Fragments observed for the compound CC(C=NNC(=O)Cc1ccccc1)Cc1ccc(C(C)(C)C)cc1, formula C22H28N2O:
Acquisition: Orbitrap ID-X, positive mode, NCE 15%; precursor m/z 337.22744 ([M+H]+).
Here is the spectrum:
m/z: 187.14812 337.22745 202.15909 151.08659 146.09641 147.11682 57.06984
relative abundance: 100 32 27 23 18 18 8
annotation: [C14H19+] [C22H29N2O+] [C14H20N+] - [C10H12N+] [C11H15+] [C4H9+]
